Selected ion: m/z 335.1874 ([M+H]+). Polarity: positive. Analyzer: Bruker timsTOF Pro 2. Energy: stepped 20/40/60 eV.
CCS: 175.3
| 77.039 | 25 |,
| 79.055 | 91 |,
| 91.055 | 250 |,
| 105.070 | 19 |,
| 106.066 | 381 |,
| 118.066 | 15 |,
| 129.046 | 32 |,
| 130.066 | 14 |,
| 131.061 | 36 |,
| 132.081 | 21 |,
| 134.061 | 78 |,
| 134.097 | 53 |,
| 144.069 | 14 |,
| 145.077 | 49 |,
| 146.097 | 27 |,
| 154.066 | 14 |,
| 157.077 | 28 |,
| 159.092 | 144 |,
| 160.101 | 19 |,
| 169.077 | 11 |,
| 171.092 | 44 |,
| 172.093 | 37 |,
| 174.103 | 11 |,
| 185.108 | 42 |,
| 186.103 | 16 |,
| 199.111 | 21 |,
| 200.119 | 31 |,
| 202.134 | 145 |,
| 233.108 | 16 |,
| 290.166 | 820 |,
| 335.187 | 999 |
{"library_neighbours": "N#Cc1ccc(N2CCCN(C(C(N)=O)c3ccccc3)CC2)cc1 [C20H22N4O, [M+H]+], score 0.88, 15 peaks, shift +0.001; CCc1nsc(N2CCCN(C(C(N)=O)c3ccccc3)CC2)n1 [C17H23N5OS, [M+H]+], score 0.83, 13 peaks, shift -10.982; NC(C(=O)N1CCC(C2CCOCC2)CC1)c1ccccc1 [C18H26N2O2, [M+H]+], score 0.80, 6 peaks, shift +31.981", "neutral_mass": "334.1794", "formula": "C20H22N4O", "diagnostic_ions": "91.055 = benzyl/tropylium", "smiles": "N#Cc1ccccc1N1CCCN(C(C(N)=O)c2ccccc2)CC1"}
